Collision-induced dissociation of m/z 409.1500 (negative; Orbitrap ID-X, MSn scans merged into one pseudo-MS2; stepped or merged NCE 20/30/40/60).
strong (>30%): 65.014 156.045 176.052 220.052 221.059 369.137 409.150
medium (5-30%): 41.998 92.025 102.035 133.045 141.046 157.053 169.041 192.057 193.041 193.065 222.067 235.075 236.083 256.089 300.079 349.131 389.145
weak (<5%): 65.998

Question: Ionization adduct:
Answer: [M-H]-
Question: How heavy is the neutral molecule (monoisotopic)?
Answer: 410.1566
Question: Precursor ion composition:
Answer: C19H20F3N4O3-
Question: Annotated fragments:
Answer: 369.137 C19H18FN4O3-; 349.131 C19H17N4O3-; 236.083 C14H10N3O-; 220.052 C13H6N3O-; 192.057 C12H6N3-; 176.052 C10H7FNO-; 92.025 C4H2N3-; 65.014 C3HN2-
Question: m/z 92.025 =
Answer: C4H2N3-
Question: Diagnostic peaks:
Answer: 41.998 = cyanate
Question: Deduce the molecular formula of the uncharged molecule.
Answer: C19H21F3N4O3
Question: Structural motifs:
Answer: amide; benzene ring; morpholine; pyrazole; trifluoromethyl
Question: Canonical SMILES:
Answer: O=C(Nc1ccn(CC(=O)N2CCOCC2)n1)c1ccccc1CCC(F)(F)F
